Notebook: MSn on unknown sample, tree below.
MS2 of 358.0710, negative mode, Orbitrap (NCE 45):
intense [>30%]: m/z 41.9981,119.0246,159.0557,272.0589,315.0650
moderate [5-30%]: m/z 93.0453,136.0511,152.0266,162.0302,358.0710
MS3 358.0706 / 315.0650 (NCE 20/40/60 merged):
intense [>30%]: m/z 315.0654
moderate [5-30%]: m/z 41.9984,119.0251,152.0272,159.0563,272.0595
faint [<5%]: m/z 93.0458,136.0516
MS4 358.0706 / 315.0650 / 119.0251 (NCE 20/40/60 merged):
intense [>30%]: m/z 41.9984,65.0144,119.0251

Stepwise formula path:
C16H13ClN5O3-, minus CHNO gives C15H12ClN4O2-, minus C9H9ClN2O gives C6H3N2O-
1. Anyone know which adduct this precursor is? [M-H]-
2. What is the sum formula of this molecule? C16H14ClN5O3
3. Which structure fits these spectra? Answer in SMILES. NC(=O)c1ccc(NC(=O)c2ccc(Cl)c(N3CCNC3=O)c2)cn1
